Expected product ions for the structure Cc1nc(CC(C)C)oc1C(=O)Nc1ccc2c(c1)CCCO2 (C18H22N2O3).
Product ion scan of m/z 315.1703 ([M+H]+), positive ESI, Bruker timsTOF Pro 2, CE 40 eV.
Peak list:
mid-size peaks (5-30%): m/z 98.0607	110.0972	138.0920	148.0763	162.0557	166.0868	176.1078	190.0869	287.1397
big peaks (>30%): m/z 97.0529	140.1075	315.1711
Collision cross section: 184.8
